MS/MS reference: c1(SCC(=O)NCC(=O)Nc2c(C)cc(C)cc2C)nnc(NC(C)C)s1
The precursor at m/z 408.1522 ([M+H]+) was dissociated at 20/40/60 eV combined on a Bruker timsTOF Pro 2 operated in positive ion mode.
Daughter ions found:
{"ms2": [[70.0400, 3], [98.0351, 14], [102.0374, 11], [112.0872, 5], [136.1125, 4], [140.0825, 24], [174.0161, 5], [216.0270, 100], [218.0229, 10], [245.0530, 5], [273.0478, 17], [408.1529, 12]]}
Collision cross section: 192.3
